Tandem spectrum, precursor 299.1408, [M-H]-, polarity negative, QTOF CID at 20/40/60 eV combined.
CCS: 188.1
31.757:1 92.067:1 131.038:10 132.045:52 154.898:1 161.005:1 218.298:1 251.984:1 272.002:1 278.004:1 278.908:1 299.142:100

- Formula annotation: C17H20N2O3
- Assign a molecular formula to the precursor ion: C17H19N2O3-
- Structure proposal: O=C(NC1CCOC2(CCC2)C1)c1cc2cc(O)ccc2[nH]1
